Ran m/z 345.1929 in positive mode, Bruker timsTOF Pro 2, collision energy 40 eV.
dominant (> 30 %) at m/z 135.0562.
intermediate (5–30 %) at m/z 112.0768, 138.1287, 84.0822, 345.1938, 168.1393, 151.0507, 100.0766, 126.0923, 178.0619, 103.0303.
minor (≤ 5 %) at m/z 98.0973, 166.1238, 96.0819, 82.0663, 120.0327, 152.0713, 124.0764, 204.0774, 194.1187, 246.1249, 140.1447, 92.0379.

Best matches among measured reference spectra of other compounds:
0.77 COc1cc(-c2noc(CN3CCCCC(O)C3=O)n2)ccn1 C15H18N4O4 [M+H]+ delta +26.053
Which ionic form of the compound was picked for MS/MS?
[M+H]+
What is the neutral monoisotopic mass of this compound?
344.1848
Best-fit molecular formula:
C18H24N4O3
Precursor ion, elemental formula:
C18H25N4O3+
Can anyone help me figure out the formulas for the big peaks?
178.0619 C8H8N3O2+, 168.1393 C10H18NO+, 138.1287 C9H16N+, 135.0562 C7H7N2O+, 126.0923 C7H12NO+, 112.0768 C6H10NO+, 100.0766 C5H10NO+, 84.0822 C5H10N+
Hallmark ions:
84.0822 = tetrahydropyridinium (piperidine type)
Structure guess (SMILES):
COc1cc(-c2noc(C(CC(C)C)N3CCCCC3=O)n2)ccn1
